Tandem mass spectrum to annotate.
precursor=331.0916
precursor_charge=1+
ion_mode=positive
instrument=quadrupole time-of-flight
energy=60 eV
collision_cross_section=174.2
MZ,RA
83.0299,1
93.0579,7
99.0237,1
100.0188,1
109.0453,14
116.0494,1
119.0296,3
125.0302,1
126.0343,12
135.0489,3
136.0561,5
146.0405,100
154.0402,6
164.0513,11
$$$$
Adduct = [M+H]+
Neutral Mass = 330.0838
Formula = C17H15FN2O2S
Smiles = CSc1ccccc1NC(=O)C1CC(=O)Nc2cc(F)ccc21
